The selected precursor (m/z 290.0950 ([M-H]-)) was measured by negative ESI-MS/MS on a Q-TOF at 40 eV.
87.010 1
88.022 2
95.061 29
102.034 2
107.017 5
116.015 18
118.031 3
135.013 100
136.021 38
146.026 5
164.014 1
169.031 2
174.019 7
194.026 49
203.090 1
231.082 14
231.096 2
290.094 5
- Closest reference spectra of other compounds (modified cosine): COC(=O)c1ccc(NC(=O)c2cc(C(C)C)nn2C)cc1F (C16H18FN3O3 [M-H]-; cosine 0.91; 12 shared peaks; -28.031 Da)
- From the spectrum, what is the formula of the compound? C14H14FN3O3
- Determine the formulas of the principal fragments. 194.026 C9H5FNO3-, 174.019 C9H4NO3-, 136.021 C7H3FNO-, 135.013 C7H2FNO-, 107.017 C6H2FN-, 95.061 C5H7N2-
- What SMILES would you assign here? COC(=O)c1ccc(NC(=O)c2cc(C)nn2C)cc1F
